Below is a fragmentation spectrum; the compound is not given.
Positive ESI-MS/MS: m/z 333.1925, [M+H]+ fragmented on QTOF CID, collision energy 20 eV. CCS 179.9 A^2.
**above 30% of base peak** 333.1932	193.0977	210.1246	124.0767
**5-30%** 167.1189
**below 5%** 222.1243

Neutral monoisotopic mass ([M+H]+): 333.1925 - 1.0073 = 332.1852 Da
Formula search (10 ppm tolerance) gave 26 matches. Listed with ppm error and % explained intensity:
C10H24N10OS -0.9 ppm, 100%
C17H24N4O3 +1.2 ppm, 100%
C12H25ClN8O +3.7 ppm, 100%
C13H20N10O +9.2 ppm, 100%
Equally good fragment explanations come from C17H24N4O3 and C13H20N10O. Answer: C17H24N4O3, with +1.2 ppm error and RDBE 8.
Formulas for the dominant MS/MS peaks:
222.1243 C11H16N3O2+, loss of C6H9NO
210.1246 C10H16N3O2+, loss of C7H9NO
193.0977 C10H13N2O2+, loss of C7H12N2O
167.1189 C9H15N2O+, loss of C8H10N2O2
124.0767 C7H10NO+, loss of C10H15N3O2
Bond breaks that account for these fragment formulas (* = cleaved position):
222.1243 *CNC(=O)C1CCCOC1c1nccn1C
210.1246 *NC(=O)C1CCCOC1c1nccn1C
193.0977 *C(=O)C1CCCOC1c1nccn1C
167.1189 *C1CCCOC1c1nccn1C
Annotation: CCc1nc(C)c(CNC(=O)C2CCCOC2c2nccn2C)o1, C17H24N4O3
